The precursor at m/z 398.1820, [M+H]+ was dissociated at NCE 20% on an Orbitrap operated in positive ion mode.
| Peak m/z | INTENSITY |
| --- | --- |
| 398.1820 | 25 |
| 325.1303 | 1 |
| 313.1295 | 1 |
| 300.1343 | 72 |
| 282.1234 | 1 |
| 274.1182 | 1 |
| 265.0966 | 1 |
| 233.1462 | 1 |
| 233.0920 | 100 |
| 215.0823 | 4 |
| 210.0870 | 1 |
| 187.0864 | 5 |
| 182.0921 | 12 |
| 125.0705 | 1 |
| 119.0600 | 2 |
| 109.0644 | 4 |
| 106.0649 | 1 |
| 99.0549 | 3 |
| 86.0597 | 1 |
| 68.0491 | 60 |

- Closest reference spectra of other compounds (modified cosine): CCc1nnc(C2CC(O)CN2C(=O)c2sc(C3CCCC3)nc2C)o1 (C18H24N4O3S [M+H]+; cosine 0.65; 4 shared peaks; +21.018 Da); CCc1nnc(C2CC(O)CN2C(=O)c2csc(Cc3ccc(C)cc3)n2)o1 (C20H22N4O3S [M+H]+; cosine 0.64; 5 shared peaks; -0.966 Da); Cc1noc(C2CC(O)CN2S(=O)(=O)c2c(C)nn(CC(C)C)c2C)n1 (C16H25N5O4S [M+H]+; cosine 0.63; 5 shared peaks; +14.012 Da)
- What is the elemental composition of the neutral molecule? C20H23N5O4
- Can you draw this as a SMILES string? CCc1nnc(C2CC(O)CN2C(=O)C2=NN(c3cccc(C)c3)C(=O)CC2)o1
